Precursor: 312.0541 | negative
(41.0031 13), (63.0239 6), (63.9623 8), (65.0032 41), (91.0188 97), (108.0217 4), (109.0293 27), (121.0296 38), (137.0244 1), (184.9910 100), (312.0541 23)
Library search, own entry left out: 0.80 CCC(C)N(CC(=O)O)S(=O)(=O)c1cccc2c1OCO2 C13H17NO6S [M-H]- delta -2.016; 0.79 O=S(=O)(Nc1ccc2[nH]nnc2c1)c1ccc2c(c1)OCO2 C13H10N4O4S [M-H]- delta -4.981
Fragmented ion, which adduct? [M-H]-
Molecular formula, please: C13H15NO6S
Fragment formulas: 184.9910 C7H5O4S-, 91.0188 C6H3O-, 65.0032 C4HO-
Which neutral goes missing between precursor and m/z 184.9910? C6H9NO2
Top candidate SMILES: CC1CCC(C(=O)O)N1S(=O)(=O)c1ccc2c(c1)OCO2
MS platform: Orbitrap ID-X, MSn scans merged into one pseudo-MS2
CE: stepped or merged NCE 20/30/40/60
